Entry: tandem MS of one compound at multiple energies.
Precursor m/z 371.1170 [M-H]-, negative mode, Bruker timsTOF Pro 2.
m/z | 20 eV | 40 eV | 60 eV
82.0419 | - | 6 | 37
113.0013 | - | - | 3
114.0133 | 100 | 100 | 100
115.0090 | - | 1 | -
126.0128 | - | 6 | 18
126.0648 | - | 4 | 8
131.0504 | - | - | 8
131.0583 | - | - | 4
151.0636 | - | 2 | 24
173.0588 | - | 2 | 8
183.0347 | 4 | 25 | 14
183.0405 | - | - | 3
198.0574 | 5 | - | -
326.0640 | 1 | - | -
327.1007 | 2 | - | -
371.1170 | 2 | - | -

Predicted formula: C18H20N4O3S. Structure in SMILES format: C(Sc1nnc(C)n1CC(=O)N(C)C)c1cc(=O)oc2cc(C)ccc12.
